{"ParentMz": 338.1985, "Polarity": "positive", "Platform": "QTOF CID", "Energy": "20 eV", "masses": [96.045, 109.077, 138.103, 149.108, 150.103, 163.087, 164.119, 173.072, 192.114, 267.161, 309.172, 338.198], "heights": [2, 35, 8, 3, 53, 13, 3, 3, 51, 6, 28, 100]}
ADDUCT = [M+H]+
FRAGMENTS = 309.172 C18H21N4O+, 267.161 C16H19N4+, 150.103 C8H12N3+, 138.103 C7H12N3+, 109.077 C6H9N2+
FORMULA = C19H23N5O
GROUPS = secondary amine, benzene ring, pyrrolidine, pyrazole
SMILES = CCc1ccc(-c2noc(C3CNCC3c3cnn(C)c3C)n2)cc1
